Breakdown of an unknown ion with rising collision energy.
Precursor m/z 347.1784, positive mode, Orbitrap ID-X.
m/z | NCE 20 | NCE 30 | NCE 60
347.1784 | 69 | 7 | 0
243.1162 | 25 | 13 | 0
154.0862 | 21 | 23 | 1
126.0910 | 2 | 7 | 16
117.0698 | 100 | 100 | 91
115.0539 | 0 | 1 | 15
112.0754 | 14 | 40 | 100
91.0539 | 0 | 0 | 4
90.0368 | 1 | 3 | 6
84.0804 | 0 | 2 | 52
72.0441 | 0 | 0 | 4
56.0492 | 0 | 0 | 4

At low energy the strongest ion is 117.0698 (C9H9+), but at high energy 112.0754 (C6H10NO+) outgrows it.
Ion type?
[M+H]+
MS2 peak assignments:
243.1162 C11H19N2O2S+; 154.0862 C8H12NO2+; 126.0910 C7H12NO+; 117.0698 C9H9+; 115.0539 C9H7+; 112.0754 C6H10NO+; 84.0804 C5H10N+
What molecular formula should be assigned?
C19H26N2O2S
Compound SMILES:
CC(=O)N1CCC(C(=O)N2CCSC(c3ccccc3)CC2)CC1
